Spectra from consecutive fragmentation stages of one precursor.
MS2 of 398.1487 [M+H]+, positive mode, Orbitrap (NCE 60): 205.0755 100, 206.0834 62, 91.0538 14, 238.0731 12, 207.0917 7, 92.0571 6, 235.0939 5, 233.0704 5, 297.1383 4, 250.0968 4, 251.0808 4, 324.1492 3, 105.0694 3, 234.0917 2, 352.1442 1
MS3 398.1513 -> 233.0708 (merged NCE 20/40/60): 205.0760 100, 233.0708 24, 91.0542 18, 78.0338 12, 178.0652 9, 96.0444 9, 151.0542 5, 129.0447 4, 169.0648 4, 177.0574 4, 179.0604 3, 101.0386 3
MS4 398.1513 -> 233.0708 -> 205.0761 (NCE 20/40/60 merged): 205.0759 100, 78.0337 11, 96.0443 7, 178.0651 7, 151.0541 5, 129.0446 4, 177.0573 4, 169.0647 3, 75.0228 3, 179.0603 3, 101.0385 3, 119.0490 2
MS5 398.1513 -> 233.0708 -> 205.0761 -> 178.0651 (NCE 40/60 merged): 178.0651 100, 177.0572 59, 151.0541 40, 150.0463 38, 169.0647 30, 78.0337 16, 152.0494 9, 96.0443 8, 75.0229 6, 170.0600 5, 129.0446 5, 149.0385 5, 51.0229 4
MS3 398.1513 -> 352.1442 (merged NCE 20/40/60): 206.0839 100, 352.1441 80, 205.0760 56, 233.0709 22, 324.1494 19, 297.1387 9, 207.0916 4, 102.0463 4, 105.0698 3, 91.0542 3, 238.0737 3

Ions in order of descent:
C24H20N3O3+ -(C9H11NO2)-> C15H9N2O+ -(CO)-> C14H9N2+ -(CHN)-> C13H8N+
C24H20N3O3+ -(CH2O2)-> C23H18N3O+
1. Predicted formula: C24H19N3O3
2. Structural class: Carboxylic acids and derivatives / Amino acids, peptides, and analogues
3. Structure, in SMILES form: O=C(NC(Cc1ccccc1)C(=O)O)c1cc(-c2ccccn2)nc2ccccc12
